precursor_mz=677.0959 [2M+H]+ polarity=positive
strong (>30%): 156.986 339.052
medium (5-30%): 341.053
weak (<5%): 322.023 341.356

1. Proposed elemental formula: C13H11ClF4N2O2
2. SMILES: O=C(c1ccc(Cl)c(F)c1)N1CC(C(N)=O)C(C(F)(F)F)C1
3. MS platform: Bruker timsTOF Pro 2
4. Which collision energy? 20/40/60 eV combined
5. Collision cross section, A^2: 239.4
